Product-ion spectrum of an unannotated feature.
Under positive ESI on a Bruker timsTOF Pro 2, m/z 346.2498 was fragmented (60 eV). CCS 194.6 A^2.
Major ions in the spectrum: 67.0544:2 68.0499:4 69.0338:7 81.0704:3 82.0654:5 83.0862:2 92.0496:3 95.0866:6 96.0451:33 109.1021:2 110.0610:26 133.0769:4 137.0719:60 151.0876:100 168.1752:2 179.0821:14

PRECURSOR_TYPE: [M+H]+
Empirical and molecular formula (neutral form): C20H31N3O2
SMILES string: Cc1nc(C)c(CCC(=O)N2CCCC2CC2CCCCC2)c(=O)[nH]1
